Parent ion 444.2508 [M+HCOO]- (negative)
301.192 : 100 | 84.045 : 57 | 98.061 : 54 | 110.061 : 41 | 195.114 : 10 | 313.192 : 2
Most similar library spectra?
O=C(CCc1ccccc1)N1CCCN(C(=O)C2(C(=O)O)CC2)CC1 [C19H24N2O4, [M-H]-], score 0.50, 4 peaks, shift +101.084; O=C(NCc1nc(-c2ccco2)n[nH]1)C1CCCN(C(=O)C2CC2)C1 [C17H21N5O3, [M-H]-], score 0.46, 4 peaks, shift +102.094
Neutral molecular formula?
C23H33N3O3
Report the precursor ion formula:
C24H34N3O5-
Determine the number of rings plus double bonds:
9
Canonical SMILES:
O=C(NC1CN(Cc2ccccc2)CCC1CO)C1CCCN(C(=O)C2CC2)C1
MS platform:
Bruker timsTOF Pro 2
Energy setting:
60 eV
CCS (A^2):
216.4
